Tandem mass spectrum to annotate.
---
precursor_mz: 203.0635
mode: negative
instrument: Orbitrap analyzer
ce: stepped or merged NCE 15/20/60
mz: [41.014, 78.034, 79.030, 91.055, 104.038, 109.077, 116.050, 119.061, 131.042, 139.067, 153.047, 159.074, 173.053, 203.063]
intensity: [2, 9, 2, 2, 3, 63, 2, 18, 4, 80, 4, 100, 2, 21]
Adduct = [M-H]-
Precursor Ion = C8H9F2N2O2-
Fragments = 159.074 C7H9F2N2-, 153.047 C7H6FN2O-, 139.067 C7H8FN2-, 131.042 C5H5F2N2-, 119.061 C7H7N2-, 109.077 C6H9N2-, 104.038 C6H4N2-, 78.034 C5H4N-
Formula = C8H10F2N2O2
Rdbe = 4
Groups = carboxylic acid, pyrazole
Smiles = Cc1nn(C(F)F)c(C)c1CC(=O)O
